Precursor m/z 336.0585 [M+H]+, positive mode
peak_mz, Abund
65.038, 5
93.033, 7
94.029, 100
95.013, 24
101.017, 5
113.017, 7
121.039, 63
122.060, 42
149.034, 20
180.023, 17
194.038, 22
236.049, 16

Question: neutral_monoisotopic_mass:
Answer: 335.0511
Question: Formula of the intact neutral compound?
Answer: C13H13N5O2S2
Question: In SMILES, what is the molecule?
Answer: CCn1c(SCC(=O)Nc2nccs2)nnc1-c1ccco1
Question: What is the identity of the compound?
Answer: 2-{[4-ethyl-5-(furan-2-yl)-4H-1,2,4-triazol-3-yl]sulfanyl}-N-(1,3-thiazol-2-yl)acetamide
Question: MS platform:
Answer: Orbitrap ID-X
Question: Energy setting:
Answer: NCE 60%
